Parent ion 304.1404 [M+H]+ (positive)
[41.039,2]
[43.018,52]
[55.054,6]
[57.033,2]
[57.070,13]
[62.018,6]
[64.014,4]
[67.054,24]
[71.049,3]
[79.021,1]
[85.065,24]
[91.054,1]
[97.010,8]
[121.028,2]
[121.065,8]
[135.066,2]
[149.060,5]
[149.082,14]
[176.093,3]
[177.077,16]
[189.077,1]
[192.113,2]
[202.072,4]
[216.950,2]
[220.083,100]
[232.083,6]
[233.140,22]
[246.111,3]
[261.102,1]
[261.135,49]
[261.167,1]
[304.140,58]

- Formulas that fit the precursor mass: C14H17N5O3 (-0.1 ppm), C10H22FNO8 (+0.6 ppm), C9H18ClN9O (+2.8 ppm); 14 CHNOPSFCl formulas within 5 ppm
- Which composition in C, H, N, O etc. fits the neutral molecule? C14H17N5O3
- Resolved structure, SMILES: Cc1cn2c3c(=O)[nH]c(=O)n(C)c3nc2n1CC1CCCO1
- Instrument: Orbitrap ID-X
- Energy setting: 45% (normalized)
